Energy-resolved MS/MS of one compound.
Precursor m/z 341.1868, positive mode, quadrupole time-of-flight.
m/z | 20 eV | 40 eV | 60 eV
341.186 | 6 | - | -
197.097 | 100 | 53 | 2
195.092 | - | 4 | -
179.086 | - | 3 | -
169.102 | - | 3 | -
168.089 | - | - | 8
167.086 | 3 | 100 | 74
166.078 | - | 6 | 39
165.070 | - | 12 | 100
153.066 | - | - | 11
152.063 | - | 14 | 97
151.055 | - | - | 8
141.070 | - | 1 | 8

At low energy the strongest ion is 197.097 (C14H13O+), but at high energy 165.070 (C13H9+) outgrows it.
Ion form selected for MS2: [M+H]+. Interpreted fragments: 197.097 C14H13O+, 167.086 C13H11+, 166.078 C13H10+, 165.070 C13H9+, 152.063 C12H8+. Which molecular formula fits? C20H24N2O3. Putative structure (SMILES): c1(-c2ccc(CN3CC(OC)CC3C(N)=O)c(OC)c2)ccccc1. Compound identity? (2S,4S)-4-methoxy-1-({3-methoxy-[1,1'-biphenyl]-4-yl}methyl)pyrrolidine-2-carboxamide.
